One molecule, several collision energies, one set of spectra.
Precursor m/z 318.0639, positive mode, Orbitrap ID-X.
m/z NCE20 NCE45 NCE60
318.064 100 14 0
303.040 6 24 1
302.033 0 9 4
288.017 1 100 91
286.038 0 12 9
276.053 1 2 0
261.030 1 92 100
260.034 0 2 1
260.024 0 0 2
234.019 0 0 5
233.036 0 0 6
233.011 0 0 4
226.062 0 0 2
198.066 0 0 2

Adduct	[M+H]+
Fragments	303.040 C14H10ClN3O3+, 288.017 C13H7ClN3O3+, 286.038 C14H9ClN3O2+
Formula	C15H12ClN3O3
Smiles	COc1c(Cl)cc(-c2nc3ncccc3o2)cc1NC(C)=O
Name	N-(3-chloro-2-methoxy-5-[1,3]oxazolo[4,5-b]pyridin-2-ylphenyl)acetamide
